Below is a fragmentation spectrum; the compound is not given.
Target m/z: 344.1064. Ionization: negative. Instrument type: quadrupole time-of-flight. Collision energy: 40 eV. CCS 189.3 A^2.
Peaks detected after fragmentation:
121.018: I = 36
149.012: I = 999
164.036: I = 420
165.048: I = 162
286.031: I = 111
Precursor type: [M-H]-. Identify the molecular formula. C19H20ClNO3. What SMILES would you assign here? COc1ccc(NC(=O)C2(c3cccc(Cl)c3)CCC2)cc1OC.
